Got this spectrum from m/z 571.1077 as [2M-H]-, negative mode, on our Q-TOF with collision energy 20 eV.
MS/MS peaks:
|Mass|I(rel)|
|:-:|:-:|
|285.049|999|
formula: C12H9F3N2O3
